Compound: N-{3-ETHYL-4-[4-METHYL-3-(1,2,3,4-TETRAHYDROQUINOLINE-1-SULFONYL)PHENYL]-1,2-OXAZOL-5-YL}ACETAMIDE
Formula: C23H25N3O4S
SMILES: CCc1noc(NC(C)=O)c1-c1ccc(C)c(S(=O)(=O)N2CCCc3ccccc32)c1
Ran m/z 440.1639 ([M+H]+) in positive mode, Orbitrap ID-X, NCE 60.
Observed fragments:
117.057 | 3; 118.065 | 3; 132.080 | 42; 133.088 | 100; 148.075 | 5; 156.080 | 3; 157.088 | 5; 185.083 | 3
